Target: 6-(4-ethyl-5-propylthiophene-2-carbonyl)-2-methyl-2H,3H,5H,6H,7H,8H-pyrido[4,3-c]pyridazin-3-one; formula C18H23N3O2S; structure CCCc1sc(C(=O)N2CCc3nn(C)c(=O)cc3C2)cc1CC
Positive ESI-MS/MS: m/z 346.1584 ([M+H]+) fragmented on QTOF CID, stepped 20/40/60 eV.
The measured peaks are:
[124.0347, 0.18]
[152.0297, 0.12]
[163.0748, 0.13]
[164.0826, 0.56]
[181.0690, 0.77]
[192.0776, 0.08]
[346.1592, 1.00]
CCS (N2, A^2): 192.1
